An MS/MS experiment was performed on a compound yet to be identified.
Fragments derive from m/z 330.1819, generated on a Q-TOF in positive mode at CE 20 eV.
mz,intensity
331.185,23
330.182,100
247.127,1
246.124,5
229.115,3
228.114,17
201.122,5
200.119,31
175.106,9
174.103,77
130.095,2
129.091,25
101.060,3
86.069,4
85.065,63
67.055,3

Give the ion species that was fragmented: [M+H]+. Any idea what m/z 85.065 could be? C5H9O+. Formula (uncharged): C18H23N3O3. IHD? 9. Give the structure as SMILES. Cc1ccccc1-c1cc(NC(=O)C(C)OCC2CCCO2)[nH]n1.
